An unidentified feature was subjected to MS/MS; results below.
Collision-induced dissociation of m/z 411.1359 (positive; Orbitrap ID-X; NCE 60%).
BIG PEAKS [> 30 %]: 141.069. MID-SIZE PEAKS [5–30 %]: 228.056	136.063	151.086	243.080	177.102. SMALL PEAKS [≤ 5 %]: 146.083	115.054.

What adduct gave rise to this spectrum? [M+H]+
m/z 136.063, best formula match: C7H8N2O+
State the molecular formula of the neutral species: C22H22N2O4S
How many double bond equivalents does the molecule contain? 13
2D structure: COc1ccc(N2CCCS2(=O)=O)cc1NC(=O)Cc1cccc2ccccc12
